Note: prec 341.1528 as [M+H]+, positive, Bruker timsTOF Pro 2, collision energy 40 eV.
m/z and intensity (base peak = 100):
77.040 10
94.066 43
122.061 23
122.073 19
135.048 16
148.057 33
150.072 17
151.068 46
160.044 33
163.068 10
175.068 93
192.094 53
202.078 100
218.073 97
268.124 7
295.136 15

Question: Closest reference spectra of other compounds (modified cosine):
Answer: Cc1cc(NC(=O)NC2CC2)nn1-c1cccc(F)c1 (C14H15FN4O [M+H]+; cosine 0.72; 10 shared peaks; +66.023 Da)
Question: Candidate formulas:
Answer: C16H30ClFS2 (-1.8 ppm), C17H17FN6O (+2.2 ppm), C15H29ClO4S (-5.8 ppm), C12H17F5N6 (+6.0 ppm); 59 CHNOPSFCl formulas within 10 ppm
Question: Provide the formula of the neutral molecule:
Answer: C17H17FN6O
Question: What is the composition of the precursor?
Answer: C17H18FN6O+
Question: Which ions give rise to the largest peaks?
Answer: 218.073 C11H9FN3O+; 202.078 C11H9FN3+; 192.094 C10H11FN3+; 175.068 C10H8FN2+; 163.068 C9H8FN2+; 160.044 C9H5FN2+
Question: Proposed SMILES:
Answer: Cc1cc(F)ccc1-n1ccc(NC(=O)C2CCc3[nH]nnc3C2)n1
